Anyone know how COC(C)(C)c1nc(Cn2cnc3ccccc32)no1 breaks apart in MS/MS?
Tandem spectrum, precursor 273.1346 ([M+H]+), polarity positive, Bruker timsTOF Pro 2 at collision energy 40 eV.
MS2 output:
73.0656	3	C4H9O+
104.0502	2
118.0533	45	C7H6N2+
131.0612	42	C8H7N2+
158.0719	100
174.0671	5
201.0778	12	C10H9N4O+
Collision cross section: 166.7
